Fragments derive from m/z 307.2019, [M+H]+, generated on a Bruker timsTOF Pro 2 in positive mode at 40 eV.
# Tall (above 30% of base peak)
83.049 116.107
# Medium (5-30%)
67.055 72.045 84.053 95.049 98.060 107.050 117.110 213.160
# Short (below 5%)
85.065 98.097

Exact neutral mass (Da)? 306.1943
Formulas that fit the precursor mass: C17H26N2O3 (+0.9 ppm), C14H27FN2O4 (-2.8 ppm), C16H31ClO3 (-5.1 ppm), C15H25F3N2O (+8.9 ppm); 14 CHNOPSFCl formulas within 10 ppm
Identify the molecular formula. C17H26N2O3
PRECURSOR_FORMULA: C17H27N2O3+
Assign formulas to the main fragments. 116.107 C6H14NO+; 98.060 C5H8NO+; 83.049 C5H7O+
Identify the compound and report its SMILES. CC(NC(=O)N(C)CC1CCOC1)C(C)Oc1ccccc1
